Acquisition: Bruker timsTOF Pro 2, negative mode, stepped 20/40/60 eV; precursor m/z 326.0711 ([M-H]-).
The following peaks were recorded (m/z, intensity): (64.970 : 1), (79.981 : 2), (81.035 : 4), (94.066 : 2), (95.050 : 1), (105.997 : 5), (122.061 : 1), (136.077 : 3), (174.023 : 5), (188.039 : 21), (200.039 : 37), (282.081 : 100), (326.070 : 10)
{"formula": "C14H17NO6S", "smiles": "Cc1oc(C)c(S(=O)(=O)NC(C)Cc2ccco2)c1C(=O)O"}
